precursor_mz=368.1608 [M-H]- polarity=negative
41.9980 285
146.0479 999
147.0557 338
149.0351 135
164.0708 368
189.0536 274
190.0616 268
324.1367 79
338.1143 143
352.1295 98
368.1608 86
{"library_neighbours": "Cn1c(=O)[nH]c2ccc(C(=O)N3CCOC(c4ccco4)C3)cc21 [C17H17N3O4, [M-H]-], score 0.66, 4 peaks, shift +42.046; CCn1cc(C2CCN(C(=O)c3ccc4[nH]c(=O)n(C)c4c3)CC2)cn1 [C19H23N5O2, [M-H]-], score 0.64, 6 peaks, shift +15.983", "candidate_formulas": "C15H32ClN3OS2 (+1.5 ppm), C13H20FN9O3 (+2.1 ppm), C20H23N3O4 (-2.1 ppm), C13H28FN5O2S2 (+3.3 ppm); 32 CHNOPSFCl formulas within 5 ppm", "formula": "C20H23N3O4", "groups": "amide; methoxy; benzene ring; imidazole", "smiles": "COc1cc(C)c(C(C)NC(=O)c2ccc3[nH]c(=O)n(C)c3c2)cc1OC", "instrument": "Orbitrap ID-X", "collision_energy": "45% (normalized)"}
